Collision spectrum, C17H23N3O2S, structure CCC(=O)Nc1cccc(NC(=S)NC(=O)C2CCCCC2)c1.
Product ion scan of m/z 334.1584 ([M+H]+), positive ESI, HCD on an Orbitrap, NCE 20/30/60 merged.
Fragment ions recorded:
Tall (>30%): m/z 83.085, 128.107, 151.032, 207.059, 224.086
Medium (5-30%): m/z 55.054, 109.076, 165.102, 334.159
Short (<5%): m/z 57.033, 93.057, 93.070
